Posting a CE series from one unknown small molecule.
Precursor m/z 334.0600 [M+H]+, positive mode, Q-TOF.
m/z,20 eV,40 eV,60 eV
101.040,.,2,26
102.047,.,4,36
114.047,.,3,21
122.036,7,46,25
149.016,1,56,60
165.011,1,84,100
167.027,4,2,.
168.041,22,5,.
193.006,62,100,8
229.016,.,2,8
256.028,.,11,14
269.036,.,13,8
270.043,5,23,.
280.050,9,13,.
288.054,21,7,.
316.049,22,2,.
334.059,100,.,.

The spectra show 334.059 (C15H13ClN3O4+) as the strongest signal at low energy, with 165.011 (C9H6ClO+) taking its place at high energy.
FRAGMENTS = 316.049 C15H11ClN3O3+, 288.054 C14H11ClN3O2+, 270.043 C14H9ClN3O+, 256.028 C13H7ClN3O+, 193.006 C10H6ClO2+, 168.041 C6H6N3O3+, 165.011 C9H6ClO+, 149.016 C9H6Cl+
FORMULA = C15H12ClN3O4
SMILES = O=C(O)Cn1ccc(NC(=O)C2=Cc3cc(Cl)ccc3OC2)n1
NAME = 2-[3-(6-chloro-2H-chromene-3-amido)-1H-pyrazol-1-yl]acetic acid
